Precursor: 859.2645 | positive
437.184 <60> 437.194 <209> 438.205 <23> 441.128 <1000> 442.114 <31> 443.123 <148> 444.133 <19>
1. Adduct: [2M+Na]+
2. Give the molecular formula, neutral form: C21H26N2O3S2
3. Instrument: Bruker timsTOF Pro 2
4. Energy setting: 20 eV
5. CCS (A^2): 275.5
